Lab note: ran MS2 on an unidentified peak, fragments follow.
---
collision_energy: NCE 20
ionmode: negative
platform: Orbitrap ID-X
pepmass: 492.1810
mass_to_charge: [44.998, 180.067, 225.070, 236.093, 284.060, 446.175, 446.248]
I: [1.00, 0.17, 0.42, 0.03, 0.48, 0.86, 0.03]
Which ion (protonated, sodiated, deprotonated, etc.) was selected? [M+HCOO]-
neutral_monoisotopic_mass: 447.1828
Precursor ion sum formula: C23H30N3O7S-
Assign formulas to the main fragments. 446.175 C22H28N3O5S-, 284.060 C12H14NO5S-, 225.070 C10H13N2O2S-
Peak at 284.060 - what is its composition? C12H14NO5S-
Which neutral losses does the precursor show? CH2O2 (formic acid from the adduct) to 446.175
Identify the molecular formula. C22H29N3O5S
Equivalents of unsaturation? 10
Functional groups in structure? amide; methoxy; aniline nitrogen; sulfonamide; benzene ring; piperazine
Suggested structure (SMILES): COc1cc(OC)cc(C(=O)NCCCS(=O)(=O)N2CCN(c3ccccc3)CC2)c1
